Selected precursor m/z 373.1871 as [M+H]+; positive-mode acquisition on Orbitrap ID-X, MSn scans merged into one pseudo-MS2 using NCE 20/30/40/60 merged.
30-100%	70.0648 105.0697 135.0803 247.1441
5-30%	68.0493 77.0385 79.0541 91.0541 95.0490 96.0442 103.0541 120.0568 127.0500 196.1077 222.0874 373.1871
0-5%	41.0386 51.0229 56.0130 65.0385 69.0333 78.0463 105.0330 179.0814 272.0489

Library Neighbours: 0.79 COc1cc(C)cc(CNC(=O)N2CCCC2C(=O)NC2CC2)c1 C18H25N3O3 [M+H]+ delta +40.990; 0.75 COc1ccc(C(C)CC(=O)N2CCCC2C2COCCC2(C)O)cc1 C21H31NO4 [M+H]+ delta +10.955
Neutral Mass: 372.1798
Formula: C19H24N4O4
Smiles: COc1ccc(CCNC(=O)N2CCC(Oc3nccnc3OC)C2)cc1
